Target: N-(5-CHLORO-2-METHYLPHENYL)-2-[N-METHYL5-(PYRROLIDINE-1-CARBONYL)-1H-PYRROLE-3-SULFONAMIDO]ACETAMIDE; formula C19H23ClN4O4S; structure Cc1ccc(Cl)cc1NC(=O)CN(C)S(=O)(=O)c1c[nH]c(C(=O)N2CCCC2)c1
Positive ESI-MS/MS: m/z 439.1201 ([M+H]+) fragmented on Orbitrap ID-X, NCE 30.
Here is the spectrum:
above 30% of base peak: 227.048 [C9H11N2O3S+]. 5-30%: 44.049 [C2H6N+], 72.080 [C4H10N+], 213.078 [C10H14ClN2O+], 245.059, 270.090 [C11H16N3O3S+]. below 5%: 165.102 [C9H13N2O+], 179.082.
